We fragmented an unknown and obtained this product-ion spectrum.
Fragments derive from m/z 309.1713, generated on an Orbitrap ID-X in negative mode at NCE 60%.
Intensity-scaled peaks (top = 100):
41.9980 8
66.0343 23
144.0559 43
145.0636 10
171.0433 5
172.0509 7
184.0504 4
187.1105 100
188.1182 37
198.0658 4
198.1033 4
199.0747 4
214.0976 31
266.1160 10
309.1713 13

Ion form [M-H]-; neutral M computed as 309.1713 + 1.0073 = 310.1786.
For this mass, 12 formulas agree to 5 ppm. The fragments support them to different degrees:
C8H20F2N10O -1.2 ppm, 82%
C11H19FN10 +2.4 ppm, 75%
C18H22N4O -2.5 ppm, 100%
C10H24ClFN8 -3.5 ppm, 78%
Consensus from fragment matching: C18H22N4O (-2.5 ppm error, RDBE 10).
Identify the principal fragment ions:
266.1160 C15H14N4O-, loss of C3H7
214.0976 C12H12N3O-, loss of C6H9N
188.1182 C11H14N3-, loss of C7H7NO
187.1105 C11H13N3-, loss of C7H8NO
172.0509 C9H6N3O-, loss of C9H15N
145.0636 C8H7N3-, loss of C10H14NO
144.0559 C8H6N3-, loss of C10H15NO
66.0343 C4H4N-, loss of C14H17N3O
41.9980 CNO-, loss of C17H21N3; cyanate
Possible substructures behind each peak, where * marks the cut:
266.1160 *Cc1nc2ccc(NC(=O)C(C)n3cccc3)cc2[nH]1
214.0976 *C(=O)Nc1ccc2nc(CC(C)C)[nH]c2c1
188.1182 *Nc1ccc2nc(CC(C)C)[nH]c2c1
187.1105 *Nc1ccc2nc(CC(C)C)[nH]c2c1
The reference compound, C(c1nc2ccc(NC(=O)C(C)n3cccc3)cc2[nH]1)C(C)C, has the formula C18H22N4O.
